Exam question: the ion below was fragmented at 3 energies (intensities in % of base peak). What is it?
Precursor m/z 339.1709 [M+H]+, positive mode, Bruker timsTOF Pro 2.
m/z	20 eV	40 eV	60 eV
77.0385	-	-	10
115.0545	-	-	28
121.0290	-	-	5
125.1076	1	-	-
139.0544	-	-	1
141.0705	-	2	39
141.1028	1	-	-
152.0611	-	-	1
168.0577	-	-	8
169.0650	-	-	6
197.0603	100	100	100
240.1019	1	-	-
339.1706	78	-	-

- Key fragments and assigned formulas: 197.0603 C13H9O2+; 141.0705 C11H9+; 77.0385 C6H5+
- What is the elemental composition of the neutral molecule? C20H22N2O3
- Elucidated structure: O(c1ccccc1)c1ccccc1C(=O)N1CCN2CC(O)CC2C1
- What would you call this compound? (7R,8aS)-2-(2-phenoxybenzoyl)-octahydropyrrolo[1,2-a]pyrazin-7-ol
